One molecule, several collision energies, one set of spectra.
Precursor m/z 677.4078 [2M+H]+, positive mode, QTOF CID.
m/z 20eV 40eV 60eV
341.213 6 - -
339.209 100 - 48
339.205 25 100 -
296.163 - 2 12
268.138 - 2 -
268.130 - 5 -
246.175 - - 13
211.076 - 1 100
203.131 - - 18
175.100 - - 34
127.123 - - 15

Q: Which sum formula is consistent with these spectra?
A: C21H26N2O2
Q: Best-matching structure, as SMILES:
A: CCN1CCCN(C(=O)c2ccc(COc3ccccc3)cc2)CC1
